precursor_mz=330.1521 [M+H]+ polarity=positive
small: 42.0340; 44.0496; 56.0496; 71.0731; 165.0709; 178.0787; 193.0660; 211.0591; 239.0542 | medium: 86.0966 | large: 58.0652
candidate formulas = C19H23NO2S (-0.4 ppm), C10H25FN5O2PS (-0.7 ppm), C12H26ClFN3O2P (+4.0 ppm); 21 CHNOPSFCl formulas within 5 ppm
formula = C19H23NO2S
fragments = 86.0966 C5H12N+, 58.0652 C3H8N+
diagnostic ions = 58.0652 = dimethyliminium
rdbe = 9
smiles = CN(C)CCCOc1ccc2c(c1)Sc1ccccc1CC2O
instrument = Orbitrap ID-X
collision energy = NCE 60%
